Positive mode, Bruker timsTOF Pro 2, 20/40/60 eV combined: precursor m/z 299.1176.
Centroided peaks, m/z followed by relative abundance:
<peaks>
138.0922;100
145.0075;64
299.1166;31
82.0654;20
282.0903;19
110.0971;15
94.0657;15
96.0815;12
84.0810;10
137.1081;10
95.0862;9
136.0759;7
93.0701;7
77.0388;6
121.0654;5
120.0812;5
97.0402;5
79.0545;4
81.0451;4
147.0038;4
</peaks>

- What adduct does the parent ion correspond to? [M+H]+
- Formulas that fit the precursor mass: C12H24ClO4P (+0.8 ppm), C12H18N4O3S (+1.2 ppm), C12H15FN4O4 (+8.7 ppm); 37 CHNOPSFCl formulas within 10 ppm
- Best-fit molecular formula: C12H18N4O3S
- Neutral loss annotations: H3N (ammonia) to 282.0903
- Assigned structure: Cn1cc(S(=O)(=O)NC2CCC(=O)NC23CCC3)cn1
